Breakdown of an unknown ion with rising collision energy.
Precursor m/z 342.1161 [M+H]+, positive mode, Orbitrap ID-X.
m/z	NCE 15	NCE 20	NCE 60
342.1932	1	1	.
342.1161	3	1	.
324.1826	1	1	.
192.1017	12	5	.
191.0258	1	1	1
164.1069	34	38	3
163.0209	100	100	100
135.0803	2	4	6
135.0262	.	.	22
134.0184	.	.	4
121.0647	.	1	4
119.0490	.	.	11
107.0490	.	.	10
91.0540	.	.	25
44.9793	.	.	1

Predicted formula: C19H19NO3S. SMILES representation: CCOc1ccc(CC(=O)NCc2cc(-c3ccco3)cs2)cc1.
